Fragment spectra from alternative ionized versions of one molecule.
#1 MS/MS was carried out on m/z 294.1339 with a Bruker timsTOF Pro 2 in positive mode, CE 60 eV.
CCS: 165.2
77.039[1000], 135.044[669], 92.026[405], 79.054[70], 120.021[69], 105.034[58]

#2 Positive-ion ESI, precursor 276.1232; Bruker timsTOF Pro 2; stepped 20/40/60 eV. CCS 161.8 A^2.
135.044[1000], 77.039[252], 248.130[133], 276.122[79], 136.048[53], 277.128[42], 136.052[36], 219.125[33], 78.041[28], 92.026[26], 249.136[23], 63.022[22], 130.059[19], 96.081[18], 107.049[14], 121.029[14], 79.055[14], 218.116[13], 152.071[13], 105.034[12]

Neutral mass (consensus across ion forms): 293.1266 from 294.1339 as [M+H]+; 293.1265 from 276.1232 as [M+H-H2O]+
Q: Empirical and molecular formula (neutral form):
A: C15H19NO5
Q: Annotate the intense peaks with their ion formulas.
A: from the [M+H-H2O]+ precursor, 248.130 C14H18NO3+, 219.125 C13H17NO2+, 136.052 C8H8O2+, 135.044 C8H7O2+, 77.039 C6H5+
Q: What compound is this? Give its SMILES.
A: COc1ccccc1C(=O)NCC1(C(=O)O)CCOCC1
Q: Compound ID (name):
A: 4-{[(2-methoxyphenyl)formamido]methyl}oxane-4-carboxylic acid
